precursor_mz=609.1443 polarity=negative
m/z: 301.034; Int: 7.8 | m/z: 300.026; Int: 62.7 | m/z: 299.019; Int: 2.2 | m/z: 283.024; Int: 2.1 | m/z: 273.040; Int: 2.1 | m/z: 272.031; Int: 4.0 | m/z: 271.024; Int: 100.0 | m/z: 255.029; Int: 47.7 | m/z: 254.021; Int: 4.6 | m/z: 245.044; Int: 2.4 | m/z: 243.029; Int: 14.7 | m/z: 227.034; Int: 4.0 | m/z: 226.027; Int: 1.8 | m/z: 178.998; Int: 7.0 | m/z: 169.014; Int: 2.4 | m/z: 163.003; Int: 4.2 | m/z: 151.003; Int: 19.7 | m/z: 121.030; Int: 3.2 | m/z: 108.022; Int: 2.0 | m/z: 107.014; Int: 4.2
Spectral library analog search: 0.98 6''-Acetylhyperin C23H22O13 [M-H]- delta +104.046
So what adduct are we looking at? [M-H]-
Theoretical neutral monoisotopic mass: 610.1534
Which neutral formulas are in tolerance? C23H29ClF6N2O8 (-0.1 ppm), C20H39Cl2F2O12P (-1.4 ppm), C27H30O16 (-3.0 ppm), C33H30ClF2O5P (+4.6 ppm); 510 CHNOPSFCl formulas within 5 ppm
Based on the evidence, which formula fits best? C27H30O16
What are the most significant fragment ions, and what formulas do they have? 301.034 C15H9O7-; 300.026 C15H8O7-; 271.024 C14H7O6-; 255.029 C14H7O5-; 151.003 C7H3O4-
Which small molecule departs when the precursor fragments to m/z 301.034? C12H20O9
Identify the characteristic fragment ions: 151.003 = flavonoid A-ring RDA ion (1,3A-)
Natural-product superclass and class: Shikimates and Phenylpropanoids > Flavonoids > Flavonols
Substructures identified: phenol; alcohol; glycoside; benzene ring
Compound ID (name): RUTIN
Identify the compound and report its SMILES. CC1OC(OCC2OC(Oc3c(-c4ccc(O)c(O)c4)oc4cc(O)cc(O)c4c3=O)C(O)C(O)C2O)C(O)C(O)C1O
Which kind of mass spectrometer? Orbitrap ID-X
Energy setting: 60% (normalized)
